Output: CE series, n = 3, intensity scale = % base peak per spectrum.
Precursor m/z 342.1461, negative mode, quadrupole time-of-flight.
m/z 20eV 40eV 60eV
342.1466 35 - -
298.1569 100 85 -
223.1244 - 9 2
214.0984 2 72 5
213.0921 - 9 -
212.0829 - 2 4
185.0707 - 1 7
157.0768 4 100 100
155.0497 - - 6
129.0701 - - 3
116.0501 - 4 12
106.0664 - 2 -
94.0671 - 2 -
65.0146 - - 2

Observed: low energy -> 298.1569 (C17H20N3O2-) base peak; high energy -> 157.0768 (C10H9N2-) base peak.
- The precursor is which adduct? [M-H]-
- Fragment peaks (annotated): 298.1569 C17H20N3O2-; 214.0984 C12H12N3O-; 157.0768 C10H9N2-
- Anyone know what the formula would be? C18H21N3O4
- Translate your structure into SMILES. Cc1ccc(-c2cc(C(=O)N(CC(=O)O)C3CCOCC3)[nH]n2)cc1
- Structure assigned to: 2-{1-[3-(4-methylphenyl)-1H-pyrazol-5-yl]-N-(oxan-4-yl)formamido}acetic acid
